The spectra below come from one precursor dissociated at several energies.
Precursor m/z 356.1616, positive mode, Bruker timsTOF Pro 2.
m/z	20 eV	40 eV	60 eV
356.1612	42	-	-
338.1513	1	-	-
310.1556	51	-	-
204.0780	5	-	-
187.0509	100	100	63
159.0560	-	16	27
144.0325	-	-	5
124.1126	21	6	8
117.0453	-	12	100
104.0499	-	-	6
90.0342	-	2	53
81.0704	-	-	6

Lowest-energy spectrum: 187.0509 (C10H7N2O2+) on top. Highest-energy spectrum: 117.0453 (C7H5N2+) on top.
1. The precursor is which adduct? [M+H]+
2. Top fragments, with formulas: 310.1556 C18H20N3O2+; 187.0509 C10H7N2O2+; 159.0560 C9H7N2O+; 124.1126 C8H14N+; 117.0453 C7H5N2+; 90.0342 C6H4N+
3. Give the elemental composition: C19H21N3O4
4. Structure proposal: c1ccc(C(=O)N2C(C(=O)O)CC3CCCCC32)cc1-c1noc(C)n1
